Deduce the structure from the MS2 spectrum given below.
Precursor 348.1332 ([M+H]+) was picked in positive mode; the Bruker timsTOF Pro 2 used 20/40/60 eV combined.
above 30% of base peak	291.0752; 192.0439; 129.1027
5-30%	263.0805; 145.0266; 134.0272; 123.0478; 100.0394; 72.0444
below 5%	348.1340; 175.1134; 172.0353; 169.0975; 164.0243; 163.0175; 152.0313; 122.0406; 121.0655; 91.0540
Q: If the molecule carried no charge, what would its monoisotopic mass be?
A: 347.1257
Q: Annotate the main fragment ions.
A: 291.0752 C12H11F4N2O2+; 263.0805 C11H11F4N2O+; 169.0975 C8H13N2O2+; 129.1027 C6H13N2O+; 123.0478 C7H6FN+; 122.0406 C7H5FN+; 100.0394 C4H6NO2+; 72.0444 C3H6NO+
Q: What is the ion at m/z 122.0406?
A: C7H5FN+
Q: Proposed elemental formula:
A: C15H17F4N3O2
Q: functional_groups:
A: amide; aniline nitrogen; benzene ring; trifluoromethyl; aryl fluoride
Q: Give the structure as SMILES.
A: CN(CC(=O)NC1CC1)C(=O)CNc1ccc(F)c(C(F)(F)F)c1
